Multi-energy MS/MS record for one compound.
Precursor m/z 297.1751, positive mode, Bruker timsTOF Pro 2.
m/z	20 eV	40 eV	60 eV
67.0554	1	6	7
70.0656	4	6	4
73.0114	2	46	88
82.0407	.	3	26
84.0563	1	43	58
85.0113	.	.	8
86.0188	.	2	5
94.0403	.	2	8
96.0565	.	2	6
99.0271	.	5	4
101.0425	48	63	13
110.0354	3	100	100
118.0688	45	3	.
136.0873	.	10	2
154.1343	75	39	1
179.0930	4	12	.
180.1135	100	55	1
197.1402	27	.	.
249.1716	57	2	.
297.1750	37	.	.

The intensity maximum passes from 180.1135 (C9H14N3O+) at low energy to 110.0354 (C4H4N3O+) at high energy.
Which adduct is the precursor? [M+H]+
Key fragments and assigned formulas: 249.1716 C13H21N4O+; 197.1402 C9H17N4O+; 180.1135 C9H14N3O+; 179.0930 C8H11N4O+; 154.1343 C8H16N3+; 136.0873 C7H10N3+; 118.0688 C5H12NS+; 110.0354 C4H4N3O+
Write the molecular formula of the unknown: C14H24N4OS
Tentative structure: CSC1(CNC(=O)Nc2ccn(CCC(C)C)n2)CC1
